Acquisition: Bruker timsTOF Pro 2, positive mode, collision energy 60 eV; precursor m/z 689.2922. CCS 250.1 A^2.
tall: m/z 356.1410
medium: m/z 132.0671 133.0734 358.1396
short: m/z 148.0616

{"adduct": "[2M+Na]+", "neutral_mass": "333.1511", "formula": "C17H23N3O2S", "fragments": "133.0734 C6H10N2Na+", "groups": "aniline nitrogen, sulfonamide, benzene ring, imidazole", "smiles": "CCn1cc(S(=O)(=O)N2CCCC(C)c3ccccc32)nc1C", "name": "1-[(1-ethyl-2-methyl-1H-imidazol-4-yl)sulfonyl]-5-methyl-2,3,4,5-tetrahydro-1H-1-benzazepine"}
